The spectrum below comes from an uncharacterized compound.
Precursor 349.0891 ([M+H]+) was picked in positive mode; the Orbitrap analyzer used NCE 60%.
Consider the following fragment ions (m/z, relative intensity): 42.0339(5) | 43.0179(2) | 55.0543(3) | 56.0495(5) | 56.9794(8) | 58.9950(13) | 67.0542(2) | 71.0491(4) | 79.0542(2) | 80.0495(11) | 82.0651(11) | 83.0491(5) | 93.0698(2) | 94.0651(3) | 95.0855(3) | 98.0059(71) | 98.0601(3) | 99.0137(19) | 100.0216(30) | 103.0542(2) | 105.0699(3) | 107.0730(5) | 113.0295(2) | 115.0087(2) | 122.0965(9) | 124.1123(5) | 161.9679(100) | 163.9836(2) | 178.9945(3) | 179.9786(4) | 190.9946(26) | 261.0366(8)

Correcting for [M+H]+, the parent compound comes out at 349.0891 - 1.0073 = 348.0818 Da.
With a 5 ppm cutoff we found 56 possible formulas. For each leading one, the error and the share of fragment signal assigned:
C11H14F2N6O3S +0.6 ppm, 73%
C12H18FN4O3PS -0.9 ppm, 70%
C13H20N2O5S2 +1.3 ppm, 100%
C15H17N4O2PS +2.4 ppm, 64%
C13H20N2O5S2 accounts for m/z 161.9679 as C4H4NO2S2+, something the runner-up C11H14F2N6O3S cannot do.
Consensus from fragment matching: C13H20N2O5S2 (+1.3 ppm error, RDBE 5).
Fragment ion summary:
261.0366 C9H13N2O3S2+, loss of C4H8O2
190.9946 C5H7N2O2S2+, loss of C8H14O3
161.9679 C4H4NO2S2+, loss of C9H17NO3
122.0965 C8H12N+, loss of C5H9NO5S2
100.0216 C4H6NS+, loss of C9H15NO5S
99.0137 C4H5NS+, loss of C9H16NO5S
98.0059 C4H4NS+, loss of C9H17NO5S
82.0651 C5H8N+, loss of C8H13NO5S2
80.0495 C5H6N+, loss of C8H15NO5S2
Here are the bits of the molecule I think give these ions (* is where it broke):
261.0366 *C1(O)CCN(S(=O)(=O)c2cnc(C)s2)CC1
161.9679 *S(=O)(=O)c1cnc(C)s1
100.0216 *c1cnc(C)s1
99.0137 *c1cnc(C)s1
With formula C13H20N2O5S2, the structure that explains the spectrum is Cc1ncc(S(=O)(=O)N2CCC(O)(C(C)(C)C(=O)O)CC2)s1.
